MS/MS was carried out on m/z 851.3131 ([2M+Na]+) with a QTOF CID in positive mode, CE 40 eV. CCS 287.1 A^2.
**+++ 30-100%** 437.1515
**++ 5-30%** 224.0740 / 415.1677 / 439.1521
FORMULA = C22H26N2O4S
PRECURSOR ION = C44H52N4NaO8S2+
SMILES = COc1ccc2c(c1)CCCN2C(=O)C1CCCCN1S(=O)(=O)c1ccccc1
